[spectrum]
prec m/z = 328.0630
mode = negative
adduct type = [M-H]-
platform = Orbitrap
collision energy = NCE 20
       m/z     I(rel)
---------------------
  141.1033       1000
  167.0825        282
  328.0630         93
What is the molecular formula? C14H17Cl2N3O2. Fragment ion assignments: 167.0825 C8H11N2O2-, 141.1033 C7H13N2O-. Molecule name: 2-(cyclohexylcarbonyl)-N-(3,4-dichlorophenyl)hydrazinecarboxamide. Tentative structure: O=C(NNC(=O)C1CCCCC1)Nc1ccc(Cl)c(Cl)c1.
